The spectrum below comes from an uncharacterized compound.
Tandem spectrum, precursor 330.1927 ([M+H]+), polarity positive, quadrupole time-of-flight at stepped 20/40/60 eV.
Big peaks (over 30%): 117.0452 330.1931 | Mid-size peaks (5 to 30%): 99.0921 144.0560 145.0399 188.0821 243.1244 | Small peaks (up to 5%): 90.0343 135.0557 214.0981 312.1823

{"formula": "C17H23N5O2", "smiles": "CC(C)NC(=O)CN1CCN(C(=O)c2ccc3cc[nH]c3n2)CC1"}
